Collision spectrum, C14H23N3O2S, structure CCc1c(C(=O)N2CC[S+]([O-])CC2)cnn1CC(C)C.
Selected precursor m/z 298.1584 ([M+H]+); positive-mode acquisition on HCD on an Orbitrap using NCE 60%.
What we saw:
41.038 4 C3H5+
57.070 16 C4H9+
68.049 4 C4H6N+
69.044 2
77.005 3 C2H5OS+
91.054 2
95.060 9 C5H7N2+
97.076 2 C5H9N2+
123.055 100 C6H7N2O+
131.085 3
141.066 4
179.118 2 C10H15N2O+
